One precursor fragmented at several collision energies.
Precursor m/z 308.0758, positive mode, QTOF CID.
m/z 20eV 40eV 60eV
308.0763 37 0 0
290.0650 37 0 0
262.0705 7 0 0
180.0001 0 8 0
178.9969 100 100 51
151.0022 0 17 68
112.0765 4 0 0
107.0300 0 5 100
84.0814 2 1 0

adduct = [M+H]+
fragments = 290.0650 C15H13FNO2S+; 178.9969 C9H4FOS+; 151.0022 C8H4FS+
formula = C15H14FNO3S
smiles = O=C(O)C1CCCN(C(=O)c2cc3cc(F)ccc3s2)C1
